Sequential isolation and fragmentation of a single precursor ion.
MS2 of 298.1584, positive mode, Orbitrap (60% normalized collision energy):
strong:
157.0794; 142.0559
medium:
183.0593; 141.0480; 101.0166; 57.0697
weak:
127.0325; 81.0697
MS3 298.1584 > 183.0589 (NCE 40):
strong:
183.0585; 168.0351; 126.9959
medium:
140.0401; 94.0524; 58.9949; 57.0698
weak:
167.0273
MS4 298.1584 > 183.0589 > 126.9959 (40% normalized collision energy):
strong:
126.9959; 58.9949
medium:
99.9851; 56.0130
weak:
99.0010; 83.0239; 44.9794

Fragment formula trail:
C14H24N3O2S+ -(C6H13NO)-> C8H11N2OS+ -(C4H8)-> C4H3N2OS+
Adduct	[M+H]+
Formula	C14H23N3O2S
Name	1-(5-tert-butyl-1,3-thiazol-2-yl)-3-(3-hydroxy-2,2-dimethylcyclobutyl)urea
Smiles	CC(C)(C)c1cnc(NC(=O)NC2CC(O)C2(C)C)s1
